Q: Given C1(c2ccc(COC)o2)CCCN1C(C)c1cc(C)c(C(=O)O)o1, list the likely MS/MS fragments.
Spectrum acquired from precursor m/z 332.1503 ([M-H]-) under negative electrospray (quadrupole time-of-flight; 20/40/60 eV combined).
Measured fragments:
107.0506=3%;111.0449=31%;119.0496=3%;121.0290=3%;147.0688=3%;148.0762=3%;164.0715=30%;179.0944=9%;238.1244=4%;256.1349=100%;288.1616=15%;332.1510=44%
